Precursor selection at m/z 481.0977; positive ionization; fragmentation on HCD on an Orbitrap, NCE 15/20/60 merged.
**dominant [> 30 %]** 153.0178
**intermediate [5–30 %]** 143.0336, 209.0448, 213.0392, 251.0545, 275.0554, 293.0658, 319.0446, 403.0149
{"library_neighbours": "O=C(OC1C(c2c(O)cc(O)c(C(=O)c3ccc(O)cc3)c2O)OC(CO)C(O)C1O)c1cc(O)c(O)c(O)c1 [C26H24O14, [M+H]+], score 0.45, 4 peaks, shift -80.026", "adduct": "[M+H]+", "formula": "C21H20O13", "precursor_ion": "C21H21O13+", "fragments": "293.0658 C14H13O7+, 209.0448 C10H9O5+, 153.0178 C7H5O4+", "class": "Benzenoids / Benzene and substituted derivatives", "name": "11-o-Galloylbergenin", "smiles": "COc1c(O)cc2c(c1O)C1OC(COC(=O)c3cc(O)c(O)c(O)c3)C(O)C(O)C1OC2=O", "reported_from": "Peltophorum africanum, Mallotus japonicus and others"}
